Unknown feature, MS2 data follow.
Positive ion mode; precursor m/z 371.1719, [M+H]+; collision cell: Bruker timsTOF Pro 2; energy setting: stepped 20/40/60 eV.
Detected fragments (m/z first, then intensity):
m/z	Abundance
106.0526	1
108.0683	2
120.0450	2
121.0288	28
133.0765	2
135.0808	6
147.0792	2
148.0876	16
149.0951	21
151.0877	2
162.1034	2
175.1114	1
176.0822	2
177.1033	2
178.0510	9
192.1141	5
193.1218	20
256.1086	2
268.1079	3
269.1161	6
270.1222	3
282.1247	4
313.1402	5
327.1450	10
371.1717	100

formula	C19H22N4O4
smiles	Cc1nc(N2CCOCC2)ccc1NC(=O)c1ccc(OCC(N)=O)cc1
